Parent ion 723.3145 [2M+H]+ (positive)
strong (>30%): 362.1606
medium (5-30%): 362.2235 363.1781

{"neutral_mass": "361.1539", "formula": "C20H19N5O2", "fragments": "362.1606 C20H20N5O2+", "instrument": "Bruker timsTOF Pro 2", "collision_energy": "40 eV", "ccs": "263.8"}
